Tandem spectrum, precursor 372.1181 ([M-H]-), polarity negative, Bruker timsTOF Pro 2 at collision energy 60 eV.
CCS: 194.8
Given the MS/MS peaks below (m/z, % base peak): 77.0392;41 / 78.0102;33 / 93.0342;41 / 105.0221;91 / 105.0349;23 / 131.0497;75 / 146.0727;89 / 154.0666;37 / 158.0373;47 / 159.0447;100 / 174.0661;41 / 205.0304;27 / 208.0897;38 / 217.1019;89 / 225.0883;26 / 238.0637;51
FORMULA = C16H18F3N3O4
FRAGMENTS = 146.0727 C8H8N3-, 93.0342 C6H5O-, 77.0392 C6H5-
SMILES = CCc1oc(C(=O)NC(c2c(C)nn(C)c2C)C(F)(F)F)cc1C(=O)O
